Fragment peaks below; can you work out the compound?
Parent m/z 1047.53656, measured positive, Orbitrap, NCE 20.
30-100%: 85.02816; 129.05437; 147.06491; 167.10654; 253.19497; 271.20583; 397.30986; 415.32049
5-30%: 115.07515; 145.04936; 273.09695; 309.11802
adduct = [M+H-H2O]+
precursor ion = C51H83O22+
formula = C51H84O23
rdbe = 10
class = Steroids and steroid derivatives
smiles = CC(CCC1(O)OC2CC3C4CC=C5CC(OC6OC(CO)C(O)C(OC7OC(CO)C(O)C(O)C7O)C6OC6OC(C)C(O)C(O)C6O)CCC5(C)C4CCC3(C)C2C1C)COC1OC(CO)C(O)C(O)C1O
name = Protogracillin
